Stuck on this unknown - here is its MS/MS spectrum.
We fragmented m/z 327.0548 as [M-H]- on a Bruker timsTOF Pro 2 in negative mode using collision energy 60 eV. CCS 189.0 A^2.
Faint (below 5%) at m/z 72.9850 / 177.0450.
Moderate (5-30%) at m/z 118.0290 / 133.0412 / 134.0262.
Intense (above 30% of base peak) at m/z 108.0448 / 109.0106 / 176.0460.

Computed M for [M-H]-: 327.0548 + 1.0073 = 328.0621
10 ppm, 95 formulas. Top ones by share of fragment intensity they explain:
C10H13ClN8OS -0.2 ppm, 100%
C16H13N2O4P +2.4 ppm, 100%
C15H12N4O3S -2.8 ppm, 100%
Tied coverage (C15H12N4O3S / C16H13N2O4P). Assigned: C15H12N4O3S | -2.8 ppm | RDBE 12
Main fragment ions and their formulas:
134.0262 C7H4NO2-, loss of C8H7N3OS
133.0412 C7H5N2O-, loss of C8H6N2O2S
118.0290 C7H4NO-, loss of C8H7N3O2S
108.0448 C6H6NO-, loss of C9H5N3O2S
Parts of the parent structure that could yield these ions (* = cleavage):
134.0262 *C(=O)c1ccc(C)[nH]c1=O
108.0448 *c1ccc(C)[nH]c1=O
Note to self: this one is Cc1ccc(C(=O)Nc2nnc(C=Cc3ccco3)s2)c(=O)[nH]1, C15H12N4O3S.
